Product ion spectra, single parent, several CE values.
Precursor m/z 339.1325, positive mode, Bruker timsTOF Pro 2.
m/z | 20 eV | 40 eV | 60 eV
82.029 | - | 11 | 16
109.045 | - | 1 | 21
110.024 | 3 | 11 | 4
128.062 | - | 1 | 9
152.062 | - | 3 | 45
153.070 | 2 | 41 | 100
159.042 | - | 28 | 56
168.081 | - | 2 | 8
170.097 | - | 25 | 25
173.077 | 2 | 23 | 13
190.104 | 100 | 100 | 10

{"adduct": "[M+H]+", "formula": "C17H17F3N2O2", "smiles": "Cc1cc(C(=O)NC2CCCC2c2ccccc2C(F)(F)F)on1", "name": "3-methyl-N-{2-[2-(trifluoromethyl)phenyl]cyclopentyl}-1,2-oxazole-5-carboxamide"}
